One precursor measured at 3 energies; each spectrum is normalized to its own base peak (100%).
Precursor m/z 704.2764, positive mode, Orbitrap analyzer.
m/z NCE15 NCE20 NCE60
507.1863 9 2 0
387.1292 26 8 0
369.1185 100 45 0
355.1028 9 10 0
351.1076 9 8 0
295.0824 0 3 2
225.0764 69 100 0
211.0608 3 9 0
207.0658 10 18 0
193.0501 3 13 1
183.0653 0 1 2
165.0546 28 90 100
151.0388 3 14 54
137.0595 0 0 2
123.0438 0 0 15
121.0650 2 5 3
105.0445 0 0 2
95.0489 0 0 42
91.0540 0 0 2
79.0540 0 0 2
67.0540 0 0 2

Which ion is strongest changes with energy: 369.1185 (C17H21O9+) at the low end, 165.0546 (C9H9O3+) at the high end.
Adduct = [M+NH4]+
Fragments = 387.1292 C17H23O10+, 369.1185 C17H21O9+, 225.0764 C11H13O5+, 207.0658 C11H11O4+, 193.0501 C10H9O4+, 165.0546 C9H9O3+, 151.0388 C8H7O3+, 123.0438 C7H7O2+
Formula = C31H42O17
Class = Lipids and lipid-like molecules > Saccharolipids
Np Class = Terpenoids / Monoterpenoids / Secoiridoid monoterpenoids
Smiles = CC=C1C(OC2OC(CO)C(O)C(O)C2O)OC=C(C(=O)OC)C1CC(=O)OCC1OC(OCCc2ccc(O)cc2)C(O)C(O)C1O
Name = Nuezhenide
Reported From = Ligustrum lucidum, Ligustrum japonicum and others
